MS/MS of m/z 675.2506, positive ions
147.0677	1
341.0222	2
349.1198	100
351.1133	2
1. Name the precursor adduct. [2M+Na]+
2. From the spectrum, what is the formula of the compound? C15H22N2O4S
3. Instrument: Bruker timsTOF Pro 2
4. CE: stepped 20/40/60 eV
5. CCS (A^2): 241.4
